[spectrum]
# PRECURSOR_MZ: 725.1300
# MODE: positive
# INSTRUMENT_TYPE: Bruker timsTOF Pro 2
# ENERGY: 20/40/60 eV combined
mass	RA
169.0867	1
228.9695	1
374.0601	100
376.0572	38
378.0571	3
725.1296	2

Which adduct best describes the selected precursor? [2M+Na]+. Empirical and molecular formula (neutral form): C17H18ClNO3S. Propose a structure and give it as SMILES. COc1ccc(Cl)cc1S(=O)(=O)N1c2ccccc2CCC1C. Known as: 1-(5-chloro-2-methoxybenzenesulfonyl)-2-methyl-1,2,3,4-tetrahydroquinoline.
